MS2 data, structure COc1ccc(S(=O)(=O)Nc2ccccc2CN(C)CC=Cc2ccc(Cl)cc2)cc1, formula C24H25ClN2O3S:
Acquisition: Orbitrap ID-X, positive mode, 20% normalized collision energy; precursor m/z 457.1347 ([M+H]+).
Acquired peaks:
30-100%: 151.0308 [C9H8Cl+] | 5-30%: 212.1072 457.1351 [C24H26ClN2O3S+] | 0-5%: 276.0693 [C14H14NO3S+] 305.0960
